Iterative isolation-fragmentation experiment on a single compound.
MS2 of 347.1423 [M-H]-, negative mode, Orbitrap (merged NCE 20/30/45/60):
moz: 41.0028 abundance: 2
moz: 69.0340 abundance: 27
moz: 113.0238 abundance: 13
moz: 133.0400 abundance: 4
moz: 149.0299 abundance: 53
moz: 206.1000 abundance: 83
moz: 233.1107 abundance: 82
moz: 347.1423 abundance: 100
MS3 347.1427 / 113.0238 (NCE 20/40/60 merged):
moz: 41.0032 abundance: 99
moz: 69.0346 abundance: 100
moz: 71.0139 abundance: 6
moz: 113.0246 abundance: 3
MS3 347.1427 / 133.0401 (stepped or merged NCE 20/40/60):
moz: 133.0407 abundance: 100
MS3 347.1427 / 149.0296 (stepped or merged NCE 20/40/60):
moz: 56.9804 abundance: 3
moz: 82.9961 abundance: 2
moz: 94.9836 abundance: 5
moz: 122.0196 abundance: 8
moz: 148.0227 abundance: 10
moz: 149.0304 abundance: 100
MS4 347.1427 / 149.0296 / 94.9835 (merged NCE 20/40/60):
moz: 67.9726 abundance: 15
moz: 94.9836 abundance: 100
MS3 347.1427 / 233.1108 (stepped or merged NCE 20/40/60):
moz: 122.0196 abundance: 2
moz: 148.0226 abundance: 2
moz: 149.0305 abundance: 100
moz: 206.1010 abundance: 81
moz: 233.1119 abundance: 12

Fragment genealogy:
C18H23N2O3S-, minus C13H18N2S gives C5H5O3-
C18H23N2O3S-, minus C10H16NO3 gives C8H7NS-, minus C4H6 gives C4HNS-
C18H23N2O3S-, minus C5H6O3 gives C13H17N2S-
Question: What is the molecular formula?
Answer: C18H24N2O3S
Question: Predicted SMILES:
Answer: C(#N)c1c(NC(=O)CCCC(=O)O)sc2c1CCC(C(C)(C)C)C2
